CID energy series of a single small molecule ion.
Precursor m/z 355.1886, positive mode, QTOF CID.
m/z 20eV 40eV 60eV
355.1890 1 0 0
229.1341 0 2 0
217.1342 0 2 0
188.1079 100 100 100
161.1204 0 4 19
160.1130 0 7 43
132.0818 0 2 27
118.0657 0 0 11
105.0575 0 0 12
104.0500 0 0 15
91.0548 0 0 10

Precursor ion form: [M+H]+. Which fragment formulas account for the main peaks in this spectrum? 188.1079 C12H14NO+, 161.1204 C11H15N+, 160.1130 C11H14N+, 132.0818 C9H10N+, 118.0657 C8H8N+, 105.0575 C7H7N+, 104.0500 C7H6N+. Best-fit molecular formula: C18H22N6O2. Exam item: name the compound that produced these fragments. 1-{1-[4-(piperidin-1-yl)benzoyl]azetidin-3-yl}-1H-1,2,3-triazole-4-carboxamide. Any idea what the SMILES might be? NC(=O)c1cn(C2CN(C(=O)c3ccc(N4CCCCC4)cc3)C2)nn1.
